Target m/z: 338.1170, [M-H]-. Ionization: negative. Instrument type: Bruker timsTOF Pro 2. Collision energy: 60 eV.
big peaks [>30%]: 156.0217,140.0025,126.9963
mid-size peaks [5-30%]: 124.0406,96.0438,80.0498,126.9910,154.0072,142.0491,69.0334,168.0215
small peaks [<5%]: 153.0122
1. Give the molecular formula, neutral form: C17H22ClNO4
2. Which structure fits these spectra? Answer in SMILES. c1(Cl)ccc(OCC2CC2)c(CN2CCC(O)(C(=O)O)CC2)c1
